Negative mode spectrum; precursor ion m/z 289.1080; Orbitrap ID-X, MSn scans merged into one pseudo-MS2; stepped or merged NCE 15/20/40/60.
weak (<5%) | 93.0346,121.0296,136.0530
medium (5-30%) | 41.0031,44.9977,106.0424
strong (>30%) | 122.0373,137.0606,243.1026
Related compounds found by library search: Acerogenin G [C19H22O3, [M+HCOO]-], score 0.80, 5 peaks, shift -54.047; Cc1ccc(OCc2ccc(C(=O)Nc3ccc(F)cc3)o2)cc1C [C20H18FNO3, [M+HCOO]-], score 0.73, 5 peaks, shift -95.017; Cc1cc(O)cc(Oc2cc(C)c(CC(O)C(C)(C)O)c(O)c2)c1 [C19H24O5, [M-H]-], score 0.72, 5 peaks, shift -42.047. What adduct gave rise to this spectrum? [M+HCOO]-. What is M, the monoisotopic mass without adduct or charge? 244.1099. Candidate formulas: C15H16O3 (-0.6 ppm), C6H18FN4O3P (-1.1 ppm), C9H17N4O2P (+3.6 ppm); 9 CHNOPSFCl formulas within 5 ppm. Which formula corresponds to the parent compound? C15H16O3. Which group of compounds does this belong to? Phenylpropanoids and polyketides / Stilbenes. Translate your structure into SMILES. c1(CCc2ccccc2O)cc(O)cc(OC)c1. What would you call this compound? Batatasin IV. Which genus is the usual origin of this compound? Dioscorea.
